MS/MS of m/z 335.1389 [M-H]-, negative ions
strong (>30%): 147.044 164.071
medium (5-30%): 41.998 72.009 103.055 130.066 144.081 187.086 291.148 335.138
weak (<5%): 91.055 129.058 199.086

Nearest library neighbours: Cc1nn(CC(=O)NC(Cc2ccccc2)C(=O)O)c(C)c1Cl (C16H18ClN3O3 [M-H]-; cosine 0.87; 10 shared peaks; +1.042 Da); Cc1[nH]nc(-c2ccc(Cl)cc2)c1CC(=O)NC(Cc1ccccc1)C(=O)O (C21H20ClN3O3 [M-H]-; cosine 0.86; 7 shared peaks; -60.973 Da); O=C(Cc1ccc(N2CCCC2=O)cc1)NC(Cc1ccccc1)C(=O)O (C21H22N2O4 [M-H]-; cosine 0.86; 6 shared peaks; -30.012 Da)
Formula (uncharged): C20H20N2O3
Exercise: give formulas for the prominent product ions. 164.071 C9H10NO2-; 147.044 C9H7O2-; 130.066 C9H8N-; 103.055 C8H7-; 72.009 C2H2NO2-
Is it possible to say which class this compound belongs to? Carboxylic acids and derivatives / Amino acids, peptides, and analogues
Identify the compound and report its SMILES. Cc1cc2ccccc2n1CC(=O)NC(Cc1ccccc1)C(=O)O
Name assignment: EiM08-12773
Instrument: Orbitrap ID-X, MSn scans merged into one pseudo-MS2
Which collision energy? NCE 20/30/40/60 merged
